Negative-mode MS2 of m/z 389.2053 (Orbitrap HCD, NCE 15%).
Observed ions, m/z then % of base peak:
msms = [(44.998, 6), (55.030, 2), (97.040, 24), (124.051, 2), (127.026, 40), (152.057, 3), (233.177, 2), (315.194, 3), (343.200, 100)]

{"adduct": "[M+HCOO]-", "neutral_mass": "344.2073", "candidate_formulas": "C16H24N8O (-0.6 ppm), C16H32N4S2 (+0.7 ppm), C18H27F3N2O (-1.3 ppm), C15H28F4N2O2 (-4.6 ppm); 11 CHNOPSFCl formulas within 5 ppm", "formula": "C16H24N8O", "rdbe": "9", "smiles": "n1c(C2CCN(C)CC2)c2n(c1C)CCN(C(=O)Cn1cnnn1)C2"}
